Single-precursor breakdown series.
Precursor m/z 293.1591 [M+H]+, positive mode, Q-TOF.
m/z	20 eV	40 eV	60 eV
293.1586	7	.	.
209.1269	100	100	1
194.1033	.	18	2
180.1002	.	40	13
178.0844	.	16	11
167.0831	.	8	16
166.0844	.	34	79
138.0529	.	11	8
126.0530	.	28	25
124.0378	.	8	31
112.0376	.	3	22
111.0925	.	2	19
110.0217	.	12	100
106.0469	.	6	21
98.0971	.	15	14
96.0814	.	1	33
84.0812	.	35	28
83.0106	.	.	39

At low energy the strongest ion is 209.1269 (C9H16F3N2+), but at high energy 110.0217 (C3H3F3N+) outgrows it.
- Which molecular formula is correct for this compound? C12H19F3N4O
- Predicted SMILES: Cc1noc(CN2CCN(CC(F)(F)F)CC2(C)C)n1
